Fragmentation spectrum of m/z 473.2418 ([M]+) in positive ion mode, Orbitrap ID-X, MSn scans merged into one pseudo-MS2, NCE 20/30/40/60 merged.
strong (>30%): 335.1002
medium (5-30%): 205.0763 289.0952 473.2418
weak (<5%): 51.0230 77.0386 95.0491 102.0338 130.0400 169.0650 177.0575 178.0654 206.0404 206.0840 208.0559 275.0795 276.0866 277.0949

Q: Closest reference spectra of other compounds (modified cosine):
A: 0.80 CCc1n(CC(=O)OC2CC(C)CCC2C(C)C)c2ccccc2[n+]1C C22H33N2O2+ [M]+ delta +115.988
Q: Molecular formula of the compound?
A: C27H32F3N2O2+
Q: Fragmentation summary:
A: 335.1002 C17H14F3N2O2+; 289.0952 C16H12F3N2+; 205.0763 C14H9N2+
Q: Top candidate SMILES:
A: CC1CCC(C(C)C)C(OC(=O)Cn2c(-c3cccc(C(F)(F)F)c3)[n+](C)c3ccccc32)C1
